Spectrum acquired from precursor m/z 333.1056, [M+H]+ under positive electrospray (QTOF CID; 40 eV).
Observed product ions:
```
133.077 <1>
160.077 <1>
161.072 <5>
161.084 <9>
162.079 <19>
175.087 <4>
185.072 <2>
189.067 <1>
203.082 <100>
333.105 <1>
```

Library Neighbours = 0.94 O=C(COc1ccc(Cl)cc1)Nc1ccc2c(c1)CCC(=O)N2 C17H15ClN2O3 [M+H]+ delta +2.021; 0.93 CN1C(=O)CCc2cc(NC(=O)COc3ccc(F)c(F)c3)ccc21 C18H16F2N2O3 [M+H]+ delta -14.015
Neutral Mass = 332.0972
Formula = C17H14F2N2O3
Rdbe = 11
Smiles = c1(F)ccc(F)c(OCC(=O)Nc2ccc3c(c2)CCC(=O)N3)c1
